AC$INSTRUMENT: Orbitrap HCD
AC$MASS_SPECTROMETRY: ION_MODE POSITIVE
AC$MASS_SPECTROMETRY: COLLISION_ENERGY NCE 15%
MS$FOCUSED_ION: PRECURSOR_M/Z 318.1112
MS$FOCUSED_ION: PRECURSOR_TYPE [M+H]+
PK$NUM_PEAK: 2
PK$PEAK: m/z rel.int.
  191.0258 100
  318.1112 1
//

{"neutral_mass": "317.1043", "candidate_formulas": "C15H24ClNS2 (+0.2 ppm), C10H21F2N3O2S2 (-1.3 ppm), C15H16ClN5O (-1.3 ppm), C10H13F2N7O3 (-2.7 ppm), C18H17F2NS (-3.3 ppm); 29 CHNOPSFCl formulas within 5 ppm", "formula": "C15H16ClN5O", "fragments": "191.0258 C11H8ClO+", "smiles": "CCCn1nnnc1NCc1ccc(-c2ccccc2Cl)o1"}
